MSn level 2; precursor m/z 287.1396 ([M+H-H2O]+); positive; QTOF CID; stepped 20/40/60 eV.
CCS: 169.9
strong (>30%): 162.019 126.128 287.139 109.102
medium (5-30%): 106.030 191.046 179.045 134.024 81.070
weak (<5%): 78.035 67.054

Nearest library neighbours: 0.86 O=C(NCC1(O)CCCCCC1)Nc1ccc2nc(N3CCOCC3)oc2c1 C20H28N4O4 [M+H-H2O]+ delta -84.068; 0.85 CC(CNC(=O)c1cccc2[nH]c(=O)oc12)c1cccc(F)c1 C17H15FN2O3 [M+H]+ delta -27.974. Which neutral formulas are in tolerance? C16H20N2O4 (+1.9 ppm), C13H24ClF3O2 (+3.9 ppm), C12H24F3O3P (+4.5 ppm), C14H19F3N2O2 (+9.9 ppm); 29 CHNOPSFCl formulas within 10 ppm. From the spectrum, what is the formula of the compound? C16H20N2O4. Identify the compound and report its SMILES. CC1CCC(O)(CNC(=O)c2cccc3oc(=O)[nH]c23)CC1.
